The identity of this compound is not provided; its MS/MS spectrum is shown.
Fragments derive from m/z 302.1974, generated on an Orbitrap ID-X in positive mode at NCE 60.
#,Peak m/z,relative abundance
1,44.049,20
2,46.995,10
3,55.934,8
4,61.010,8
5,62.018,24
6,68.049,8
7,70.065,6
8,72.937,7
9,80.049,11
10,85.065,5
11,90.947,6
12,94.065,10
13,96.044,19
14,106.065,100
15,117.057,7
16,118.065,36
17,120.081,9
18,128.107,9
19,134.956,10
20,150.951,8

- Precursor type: [M+H]+
- Elemental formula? C16H23N5O
- What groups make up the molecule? methoxy, tertiary amine, pyridine, piperidine
- SMILES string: COC1CCN(Cc2cn(CCc3ccccn3)nn2)CC1
